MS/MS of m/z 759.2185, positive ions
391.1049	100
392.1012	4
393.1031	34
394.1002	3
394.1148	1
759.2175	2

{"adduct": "[2M+Na]+", "formula": "C18H17ClN6O", "instrument": "Bruker timsTOF Pro 2", "collision_energy": "20 eV", "ccs": "273.3"}
